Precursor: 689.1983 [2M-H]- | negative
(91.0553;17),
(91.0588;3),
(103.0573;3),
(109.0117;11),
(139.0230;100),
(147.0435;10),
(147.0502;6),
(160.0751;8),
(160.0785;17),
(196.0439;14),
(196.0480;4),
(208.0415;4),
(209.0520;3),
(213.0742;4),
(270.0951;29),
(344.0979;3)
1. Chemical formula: C18H19NO4S
2. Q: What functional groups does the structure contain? carboxylic acid; amide; benzene ring; thiophene
3. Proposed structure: CN(C(=O)c1cc2c(s1)CCOC2)C(Cc1ccccc1)C(=O)O
4. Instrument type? Bruker timsTOF Pro 2
5. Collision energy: 60 eV
6. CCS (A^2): 246.2
